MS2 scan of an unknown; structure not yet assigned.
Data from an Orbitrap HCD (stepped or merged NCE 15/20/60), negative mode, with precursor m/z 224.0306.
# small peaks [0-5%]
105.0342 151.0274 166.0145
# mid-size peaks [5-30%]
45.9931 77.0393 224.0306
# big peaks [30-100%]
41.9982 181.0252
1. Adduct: [M-H]-
2. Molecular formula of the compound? C8H7N3O5
3. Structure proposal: Cc1c(C(N)=O)cc([N+](=O)[O-])cc1[N+](=O)[O-]
4. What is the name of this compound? dinitolmide
